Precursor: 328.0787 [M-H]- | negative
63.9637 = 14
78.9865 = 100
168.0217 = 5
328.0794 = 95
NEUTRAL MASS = 329.0852
CANDIDATE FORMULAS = C15H20ClNO3S (+2.2 ppm), C10H20NO9P (-4.8 ppm), C24H11NO (+5.8 ppm), C11H18F2NO6P (+6.1 ppm), C14H17F2N3S2 (+8.4 ppm); 68 CHNOPSFCl formulas within 10 ppm
FORMULA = C15H20ClNO3S
FRAGMENTS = 168.0217 C8H7ClNO-; 78.9865 CH3O2S-; 63.9637 O2S-
GROUPS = amide; sulfone; benzene ring; aryl chloride
SMILES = Cc1cc(C(=O)NC2CCCCC2S(C)(=O)=O)ccc1Cl
NAME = 4-chloro-N-[(1R,2R)-2-methanesulfonylcyclohexyl]-3-methylbenzamide
INSTRUMENT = Bruker timsTOF Pro 2
COLLISION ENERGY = stepped 20/40/60 eV
CCS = 178.4
